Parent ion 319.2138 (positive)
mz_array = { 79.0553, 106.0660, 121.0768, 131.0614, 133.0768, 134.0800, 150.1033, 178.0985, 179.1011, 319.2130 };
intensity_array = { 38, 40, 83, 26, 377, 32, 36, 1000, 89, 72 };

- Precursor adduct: [M+H]+
- Computed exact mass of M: 318.2056
- Possible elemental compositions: C17H26N4O2 (+3.0 ppm), C12H24F2N8 (-8.4 ppm), C14H27F5N2 (-9.2 ppm); 14 CHNOPSFCl formulas within 10 ppm
- Composition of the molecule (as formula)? C17H26N4O2
- Connectivity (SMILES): CC1CCC(C(=O)NC2CCCc3cn(CC(N)=O)nc32)CC1
- Putative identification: N-[2-(carbamoylmethyl)-4,5,6,7-tetrahydro-2H-indazol-7-yl]-4-methylcyclohexane-1-carboxamide
- MS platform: Bruker timsTOF Pro 2
- Energy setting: stepped 20/40/60 eV
- Collision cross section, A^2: 182.0
